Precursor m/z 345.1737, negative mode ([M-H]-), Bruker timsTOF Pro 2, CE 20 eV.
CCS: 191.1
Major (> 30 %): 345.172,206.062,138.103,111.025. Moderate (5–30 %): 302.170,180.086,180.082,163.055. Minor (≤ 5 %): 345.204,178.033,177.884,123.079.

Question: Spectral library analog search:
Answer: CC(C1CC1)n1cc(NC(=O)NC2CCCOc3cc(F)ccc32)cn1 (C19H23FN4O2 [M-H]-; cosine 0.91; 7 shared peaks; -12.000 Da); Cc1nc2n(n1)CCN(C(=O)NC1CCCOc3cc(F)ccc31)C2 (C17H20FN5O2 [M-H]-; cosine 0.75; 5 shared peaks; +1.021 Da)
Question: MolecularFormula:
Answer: C18H23FN4O2
Question: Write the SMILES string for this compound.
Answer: c1(F)ccc2c(c1)OCCCC2NC(=O)Nc1cn(C)nc1C(C)C
